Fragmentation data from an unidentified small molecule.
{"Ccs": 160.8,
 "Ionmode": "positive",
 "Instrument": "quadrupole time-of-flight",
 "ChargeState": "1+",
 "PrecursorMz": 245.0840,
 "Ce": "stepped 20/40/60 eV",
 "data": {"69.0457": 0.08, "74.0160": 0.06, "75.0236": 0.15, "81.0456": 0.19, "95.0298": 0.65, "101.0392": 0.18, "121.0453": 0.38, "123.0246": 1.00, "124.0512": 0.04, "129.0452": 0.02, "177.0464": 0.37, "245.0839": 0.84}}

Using [M+H]+, the arithmetic 245.0840 - 1.0073 gives 244.0767 Da for M.
Considering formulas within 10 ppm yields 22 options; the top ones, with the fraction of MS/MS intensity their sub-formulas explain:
C9H10F2N4O2 -1.9 ppm, 87%
C12H9FN4O +2.8 ppm, 100%
C10H14FN2O2P -4.0 ppm, 87%
C11H14ClFN2O -4.7 ppm, 82%
With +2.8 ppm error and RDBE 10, C12H9FN4O fits the fragments better than the alternatives.
Candidate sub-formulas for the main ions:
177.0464 C9H6FN2O+, loss of C3H4N2
95.0298 C6H4F+, loss of C6H6N4O
69.0457 C3H5N2+, loss of C9H5FN2O
Cleaved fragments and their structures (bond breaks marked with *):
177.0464 *Cc1nnc(-c2cccc(F)c2)o1
95.0298 *c1cccc(F)c1
69.0457 *n1ccnc1
Annotated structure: 2-(3-fluorophenyl)-5-[(1H-imidazol-1-yl)methyl]-1,3,4-oxadiazole (C12H9FN4O), Fc1cccc(-c2nnc(Cn3ccnc3)o2)c1
